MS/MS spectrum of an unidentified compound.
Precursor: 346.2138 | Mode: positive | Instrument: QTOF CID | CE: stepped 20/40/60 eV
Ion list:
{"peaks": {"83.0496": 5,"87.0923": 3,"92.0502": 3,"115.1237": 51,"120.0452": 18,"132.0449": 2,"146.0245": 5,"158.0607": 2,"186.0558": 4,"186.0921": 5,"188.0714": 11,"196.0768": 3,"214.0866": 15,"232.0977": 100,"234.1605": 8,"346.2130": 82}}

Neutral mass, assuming [M+H]+: 346.2138 - 1.0073 = 345.2065 Da.
Exam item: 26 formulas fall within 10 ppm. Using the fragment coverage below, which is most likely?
C12H27N9OS +1.7 ppm, 94%
C19H27N3O3 +3.7 ppm, 99%
C14H28ClN7O +6.2 ppm, 83%
C13H28N7O2P +6.7 ppm, 86%
C19H27N3O3 was retained as the molecular formula: +3.7 ppm, RDBE 8, best fragment agreement.
So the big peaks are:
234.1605 C13H20N3O+, loss of C6H8O2
232.0977 C13H14NO3+, loss of C6H14N2
214.0866 C13H12NO2+, loss of C6H16N2O
188.0714 C11H10NO2+, loss of C8H18N2O
146.0245 C8H4NO2+, loss of C11H24N2O
120.0452 C7H6NO+, loss of C12H22N2O2
115.1237 C6H15N2+, loss of C13H13NO3
Structure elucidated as CN1CCCN(C(=O)c2ccccc2NC(=O)C2CCOCC2)CC1; its formula is C19H27N3O3.
